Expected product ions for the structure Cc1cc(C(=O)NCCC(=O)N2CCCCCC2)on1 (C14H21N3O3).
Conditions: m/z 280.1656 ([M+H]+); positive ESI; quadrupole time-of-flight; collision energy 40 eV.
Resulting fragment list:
- +++ [30-100%]: 110.024,100.113,154.124,139.051
- ++ [5-30%]: 127.051,82.029,126.092,98.097
- + [0-5%]: 83.085,181.062
Collision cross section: 168.1
